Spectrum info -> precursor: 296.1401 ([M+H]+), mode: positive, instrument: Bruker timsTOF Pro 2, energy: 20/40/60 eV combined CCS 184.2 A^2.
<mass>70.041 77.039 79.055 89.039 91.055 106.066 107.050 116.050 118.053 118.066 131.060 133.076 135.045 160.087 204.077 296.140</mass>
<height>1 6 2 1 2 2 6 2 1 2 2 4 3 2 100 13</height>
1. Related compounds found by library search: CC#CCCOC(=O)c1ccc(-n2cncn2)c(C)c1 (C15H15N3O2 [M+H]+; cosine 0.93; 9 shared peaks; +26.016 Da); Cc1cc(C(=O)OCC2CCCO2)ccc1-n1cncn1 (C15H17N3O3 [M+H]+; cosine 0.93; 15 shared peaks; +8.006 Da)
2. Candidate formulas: C17H17N3O2 (+2.5 ppm), C15H22NO3P (-3.1 ppm), C16H22ClNO2 (-3.7 ppm), C10H14FN9O (+7.8 ppm), C10H22FN5S2 (+9.3 ppm); 23 CHNOPSFCl formulas within 10 ppm
3. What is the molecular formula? C17H17N3O2
4. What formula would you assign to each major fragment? 204.077 C10H10N3O2+, 107.050 C7H7O+, 77.039 C6H5+
5. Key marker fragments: 77.039 = phenyl
6. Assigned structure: C#CCC1(OC(=O)c2ccc(-n3cncn3)c(C)c2)CCC1
